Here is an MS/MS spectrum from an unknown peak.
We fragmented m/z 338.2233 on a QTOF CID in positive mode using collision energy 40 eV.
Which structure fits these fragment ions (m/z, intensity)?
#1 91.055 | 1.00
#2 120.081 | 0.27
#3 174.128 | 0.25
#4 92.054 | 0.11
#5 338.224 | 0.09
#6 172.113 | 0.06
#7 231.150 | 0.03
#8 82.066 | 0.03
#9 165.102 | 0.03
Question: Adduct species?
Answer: [M+H]+
Question: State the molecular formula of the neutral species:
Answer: C21H27N3O
Question: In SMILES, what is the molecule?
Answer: CC(C)(C(=O)NC1CCN(Cc2ccccc2)CC1)c1cccnc1
